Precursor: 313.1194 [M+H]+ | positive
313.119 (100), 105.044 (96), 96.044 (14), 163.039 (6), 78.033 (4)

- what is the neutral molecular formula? C18H12N6
- Precursor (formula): C18H13N6+
- What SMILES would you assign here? c1ccc(-c2nc(-c3ccccn3)nc(-c3ccccn3)n2)nc1
- MS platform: Orbitrap ID-X
- Which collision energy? stepped or merged NCE 20/45/60
